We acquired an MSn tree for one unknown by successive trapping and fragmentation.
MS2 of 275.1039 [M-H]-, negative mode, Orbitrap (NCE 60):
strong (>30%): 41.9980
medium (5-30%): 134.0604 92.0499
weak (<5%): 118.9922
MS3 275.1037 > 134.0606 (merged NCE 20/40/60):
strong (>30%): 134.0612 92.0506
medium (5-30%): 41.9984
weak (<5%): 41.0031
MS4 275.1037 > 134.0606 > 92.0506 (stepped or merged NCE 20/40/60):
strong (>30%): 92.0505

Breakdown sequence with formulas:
C14H15N2O4- -(C6H7NO3)-> C8H8NO- -(C2H2O)-> C6H6N-
1. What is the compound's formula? C14H16N2O4
2. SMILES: CC(=O)Nc1ccc(C(=O)NCC2(C(=O)O)CC2)cc1
